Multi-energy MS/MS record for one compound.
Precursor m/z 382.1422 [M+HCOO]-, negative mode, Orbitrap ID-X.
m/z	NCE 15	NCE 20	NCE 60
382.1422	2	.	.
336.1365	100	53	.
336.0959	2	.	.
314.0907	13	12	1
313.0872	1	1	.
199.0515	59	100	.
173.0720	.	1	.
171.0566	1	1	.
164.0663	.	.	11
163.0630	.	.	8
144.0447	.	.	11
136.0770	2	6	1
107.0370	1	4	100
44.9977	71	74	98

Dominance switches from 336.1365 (C19H18N3O3-) to 107.0370 (C6H5NO-) across the collision energy range.
1. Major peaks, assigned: 336.1365 C19H18N3O3-; 199.0515 C11H7N2O2-; 144.0447 C9H6NO-; 107.0370 C6H5NO-
2. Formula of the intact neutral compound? C19H19N3O3
3. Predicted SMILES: c1cc(OCC)ccc1NC(=O)NCc1ccnc(-c2ccco2)c1
